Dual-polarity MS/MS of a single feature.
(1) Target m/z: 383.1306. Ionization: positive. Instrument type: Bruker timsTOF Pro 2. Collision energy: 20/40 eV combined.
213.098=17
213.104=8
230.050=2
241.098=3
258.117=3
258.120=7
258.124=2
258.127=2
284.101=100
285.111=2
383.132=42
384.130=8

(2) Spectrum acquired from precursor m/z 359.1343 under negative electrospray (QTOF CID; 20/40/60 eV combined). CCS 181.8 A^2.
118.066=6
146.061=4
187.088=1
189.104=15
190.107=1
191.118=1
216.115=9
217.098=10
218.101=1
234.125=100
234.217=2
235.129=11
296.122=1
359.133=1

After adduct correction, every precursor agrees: 360.1414 from 383.1306 as [M+Na]+; 360.1416 from 359.1343 as [M-H]-.
FORMULA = C15H19F3N4O3
FRAGMENTS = from the [M+Na]+ precursor, 284.101 C13H15N3NaO3+
SMILES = c1(NCC(=O)NC(=O)NCC(F)(F)F)cc(C(=O)NCC)ccc1C
